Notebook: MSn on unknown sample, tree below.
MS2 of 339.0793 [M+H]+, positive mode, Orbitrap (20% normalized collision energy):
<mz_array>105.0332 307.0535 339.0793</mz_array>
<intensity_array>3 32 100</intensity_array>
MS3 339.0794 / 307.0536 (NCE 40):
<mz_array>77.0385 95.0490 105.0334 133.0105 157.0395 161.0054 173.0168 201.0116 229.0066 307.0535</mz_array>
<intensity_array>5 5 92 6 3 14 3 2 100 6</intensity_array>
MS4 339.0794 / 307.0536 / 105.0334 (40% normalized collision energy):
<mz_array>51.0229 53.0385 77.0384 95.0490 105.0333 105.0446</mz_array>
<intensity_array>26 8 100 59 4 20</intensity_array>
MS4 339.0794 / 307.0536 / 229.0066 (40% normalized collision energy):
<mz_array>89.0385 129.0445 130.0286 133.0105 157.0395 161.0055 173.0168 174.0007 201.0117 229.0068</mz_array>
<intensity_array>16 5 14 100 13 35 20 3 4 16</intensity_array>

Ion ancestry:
C18H15N2O3S+, minus CH4O gives C17H11N2O2S+, minus C10H6N2OS gives C7H5O+
C18H15N2O3S+, minus CH4O gives C17H11N2O2S+, minus C6H6 gives C11H5N2O2S+
Formula	C18H14N2O3S
Smiles	COC(=O)Nc1nc(-c2ccccc2)c(C(=O)c2ccccc2)s1
